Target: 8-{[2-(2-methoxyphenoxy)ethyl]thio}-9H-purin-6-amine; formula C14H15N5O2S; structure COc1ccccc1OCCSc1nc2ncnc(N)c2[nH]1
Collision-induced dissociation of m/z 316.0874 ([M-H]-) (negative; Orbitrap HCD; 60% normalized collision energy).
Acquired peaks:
108.0212 100
123.0447 11 C7H7O2-
134.0468 4 C5H4N5-
166.0187 19 C5H4N5S-
192.0344 4 C7H6N5S-
